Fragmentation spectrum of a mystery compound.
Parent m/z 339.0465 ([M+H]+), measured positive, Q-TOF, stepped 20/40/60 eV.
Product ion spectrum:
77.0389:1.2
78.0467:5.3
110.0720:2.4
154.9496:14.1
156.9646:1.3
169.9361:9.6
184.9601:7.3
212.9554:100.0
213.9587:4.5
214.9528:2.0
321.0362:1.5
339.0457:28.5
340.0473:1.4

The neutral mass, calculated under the [M+H]+ assumption, is 339.0465 - 1.0073 = 338.0392 Da.
Allowing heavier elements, C13H15BrN4O2 fits at +4.1 ppm (RDBE 8).
Key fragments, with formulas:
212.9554 C8H6BrO2+, loss of C5H10N4
184.9601 C7H6BrO+, loss of C6H10N4O
154.9496 C6H4Br+, loss of C7H12N4O2
78.0467 C6H6+, loss of C7H10BrN4O2
The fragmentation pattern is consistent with C(C)n1cnnc1CNC(=O)c1ccc(OC)c(Br)c1, formula C13H15BrN4O2.
